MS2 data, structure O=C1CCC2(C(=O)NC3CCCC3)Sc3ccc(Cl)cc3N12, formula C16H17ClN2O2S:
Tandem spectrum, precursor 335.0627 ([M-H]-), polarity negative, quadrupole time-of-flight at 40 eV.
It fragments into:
mz,intensity,formula
109.0164,4,
110.0253,39,C5H4NO2-
156.9761,29,
157.9850,4,C6H5ClNS-
167.9680,46,C7H3ClNS-
178.0873,100,C10H12NO2-
193.9830,4,C9H5ClNS-
195.9996,8,C9H7ClNS-
223.9938,6,C10H7ClNOS-
CCS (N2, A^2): 179.3
